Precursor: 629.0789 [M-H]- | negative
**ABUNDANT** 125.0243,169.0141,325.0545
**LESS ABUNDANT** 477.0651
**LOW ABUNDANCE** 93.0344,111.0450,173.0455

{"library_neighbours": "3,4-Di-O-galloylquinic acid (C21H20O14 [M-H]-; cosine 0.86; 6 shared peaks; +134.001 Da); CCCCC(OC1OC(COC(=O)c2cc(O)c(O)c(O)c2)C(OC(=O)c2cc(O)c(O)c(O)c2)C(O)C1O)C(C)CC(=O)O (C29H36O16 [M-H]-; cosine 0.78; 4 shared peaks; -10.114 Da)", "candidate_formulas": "C28H22O17 (+0.8 ppm), C19H28Cl2F4N6O5S2 (-2.2 ppm), C21H27FN2O15S2 (+3.9 ppm); 637 CHNOPSFCl formulas within 5 ppm", "formula": "C28H22O17", "fragments": "477.0651 C21H17O13-; 173.0455 C7H9O5-; 169.0141 C7H5O5-; 125.0243 C6H5O3-; 93.0344 C6H5O-", "neutral_losses": "C7H4O4 (a galloyl unit) to 477.0651", "smiles": "OC1C(O)C=C(C(=O)O)CC1OC(=O)c1cc(O)c(O)c(OC(=O)c2cc(O)c(O)c(OC(=O)c3cc(O)c(O)c(O)c3)c2)c1", "instrument": "Orbitrap ID-X", "collision_energy": "merged NCE 15/20/60"}
